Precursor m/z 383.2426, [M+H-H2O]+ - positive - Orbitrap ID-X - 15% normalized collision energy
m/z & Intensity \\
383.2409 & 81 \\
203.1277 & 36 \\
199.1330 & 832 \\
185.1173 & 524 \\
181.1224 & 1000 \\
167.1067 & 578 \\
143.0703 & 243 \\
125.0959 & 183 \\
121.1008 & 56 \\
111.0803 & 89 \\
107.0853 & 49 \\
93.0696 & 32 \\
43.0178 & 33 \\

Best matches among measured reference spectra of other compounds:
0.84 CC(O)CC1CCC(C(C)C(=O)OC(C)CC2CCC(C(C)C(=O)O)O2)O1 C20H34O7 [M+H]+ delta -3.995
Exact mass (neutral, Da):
400.2461
Provide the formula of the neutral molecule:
C21H36O7
To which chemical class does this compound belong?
Organic acids and derivatives > Carboxylic acids and derivatives > Dicarboxylic acids and derivatives
Natural-product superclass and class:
Polyketides / Polyethers / Macrotetrolides
Please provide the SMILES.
CCC(O)CC1CCC(C(C)C(=O)OC(C)CC2CCC(C(C)C(=O)O)O2)O1
Putative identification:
Bonactin
Top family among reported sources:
Streptomycetaceae
